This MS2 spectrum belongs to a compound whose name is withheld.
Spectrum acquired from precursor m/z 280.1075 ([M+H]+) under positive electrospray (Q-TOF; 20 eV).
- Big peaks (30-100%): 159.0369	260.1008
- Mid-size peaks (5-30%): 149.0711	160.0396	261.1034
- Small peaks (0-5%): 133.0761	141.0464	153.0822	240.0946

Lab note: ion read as [M+H]+, so M = 280.1075 - 1.0073 = 279.1002 Da.
Neutral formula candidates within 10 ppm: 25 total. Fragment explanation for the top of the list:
C11H13F4N3O +2.7 ppm, 94%
C9H10FN9O +3.5 ppm, 94%
C13H14FN3O3 -6.1 ppm, 94%
Spectrum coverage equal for C11H13F4N3O and C9H10FN9O. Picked C11H13F4N3O, +2.7 ppm, RDBE 5.
Consistent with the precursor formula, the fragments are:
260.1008 C11H13F3N3O+, loss of hydrogen fluoride (FH)
159.0369 C6H5F2N2O+, loss of C5H9F2N
149.0711 C8H9N2O+, loss of C3H5F4N
141.0464 C6H6FN2O+, loss of C5H8F3N
Identified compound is N-cyclopropyl-N-(2,2-difluoroethyl)-5-(difluoromethyl)-1-methyl-1H-pyrazole-4-carboxamide; C11H13F4N3O; Cn1ncc(C(=O)N(CC(F)F)C2CC2)c1C(F)F
